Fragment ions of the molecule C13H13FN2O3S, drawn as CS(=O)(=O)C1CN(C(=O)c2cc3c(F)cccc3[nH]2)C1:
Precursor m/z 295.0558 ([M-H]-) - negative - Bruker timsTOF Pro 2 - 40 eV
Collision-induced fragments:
strong (>30%): 134.042 [C8H5FN-] 78.987 [CH3O2S-] 189.047 [C10H6FN2O-] 63.964 [O2S-]
medium (5-30%): 133.033 162.036 [C9H5FNO-]
weak (<5%): 215.062 [C12H8FN2O-] 133.039 159.035 [C9H4FN2-]
